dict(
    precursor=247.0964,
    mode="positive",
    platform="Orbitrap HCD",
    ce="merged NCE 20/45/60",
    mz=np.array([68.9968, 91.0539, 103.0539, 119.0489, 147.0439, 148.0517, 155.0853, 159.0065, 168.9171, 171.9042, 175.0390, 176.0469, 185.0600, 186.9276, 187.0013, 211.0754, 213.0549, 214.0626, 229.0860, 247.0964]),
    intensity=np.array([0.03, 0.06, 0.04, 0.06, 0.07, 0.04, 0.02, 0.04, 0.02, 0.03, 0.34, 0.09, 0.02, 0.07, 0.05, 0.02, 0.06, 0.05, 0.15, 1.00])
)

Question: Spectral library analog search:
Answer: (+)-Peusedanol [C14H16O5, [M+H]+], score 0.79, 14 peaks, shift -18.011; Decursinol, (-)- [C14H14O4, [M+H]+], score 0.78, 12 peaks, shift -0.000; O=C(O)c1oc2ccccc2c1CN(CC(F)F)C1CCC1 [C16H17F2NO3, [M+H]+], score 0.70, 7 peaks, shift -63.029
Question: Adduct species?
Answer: [M+H]+
Question: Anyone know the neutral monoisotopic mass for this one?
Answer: 246.0892
Question: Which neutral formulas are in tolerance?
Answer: C14H14O4 (-0.3 ppm), C12H16F2OS (+0.5 ppm), C9H17F3O2S (-4.1 ppm); 9 CHNOPSFCl formulas within 5 ppm
Question: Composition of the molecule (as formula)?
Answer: C14H14O4
Question: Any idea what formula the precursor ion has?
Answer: C14H15O4+
Question: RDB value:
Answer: 8
Question: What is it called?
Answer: Nodakenetin
Question: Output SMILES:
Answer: c12cc3oc(=O)ccc3cc1CC(C(C)(C)O)O2
Question: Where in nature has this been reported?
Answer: Angelica gigas, Angelica decursiva, among others
